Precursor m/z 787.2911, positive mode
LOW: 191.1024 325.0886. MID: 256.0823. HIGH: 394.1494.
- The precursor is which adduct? [2M+H]+
- Calculate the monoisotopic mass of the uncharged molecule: 393.1413
- Which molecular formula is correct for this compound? C18H18F3N5O2
- Formula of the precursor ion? C36H37F6N10O4+
- Instrument: Bruker timsTOF Pro 2
- Collision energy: stepped 20/40/60 eV
- CCS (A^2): 281.5
